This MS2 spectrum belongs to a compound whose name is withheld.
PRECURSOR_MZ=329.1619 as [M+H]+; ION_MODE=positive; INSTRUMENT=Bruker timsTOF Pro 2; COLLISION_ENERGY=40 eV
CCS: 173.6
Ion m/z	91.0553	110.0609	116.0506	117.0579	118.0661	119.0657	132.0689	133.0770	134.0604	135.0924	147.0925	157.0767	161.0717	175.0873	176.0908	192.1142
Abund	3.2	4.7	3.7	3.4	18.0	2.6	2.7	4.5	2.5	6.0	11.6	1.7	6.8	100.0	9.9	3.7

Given [M+H]+, one obtains M = 329.1619 - 1.0073 = 328.1546 Da.
10 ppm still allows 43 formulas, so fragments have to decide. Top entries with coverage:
C14H21FN4O4 -0.2 ppm, 94%
C10H20N10OS +1.2 ppm, 90%
C17H20N4O3 +3.3 ppm, 95%
C11H21N8O2P +6.4 ppm, 93%
C14H24N4O3S -7.0 ppm, 94%
The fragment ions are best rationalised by C17H20N4O3 (delta +3.3 ppm, RDBE 10).
Given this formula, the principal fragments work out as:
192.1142 C10H14N3O+, loss of C7H7NO2
175.0873 C10H11N2O+, loss of C7H10N2O2
161.0717 C9H9N2O+, loss of C8H12N2O2
147.0925 C9H11N2+, loss of C8H10N2O3
135.0924 C8H11N2+, loss of C9H10N2O3
133.0770 C8H9N2+, loss of C9H12N2O3
118.0661 C8H8N+, loss of C9H13N3O3
116.0506 C8H6N+, loss of C9H15N3O3
110.0609 C6H8NO+, loss of C11H13N3O2
Structure: C1(=O)CC(NC(=O)Cc2c(C)noc2C)C(c2cccnc2)N1C (C17H20N4O3).
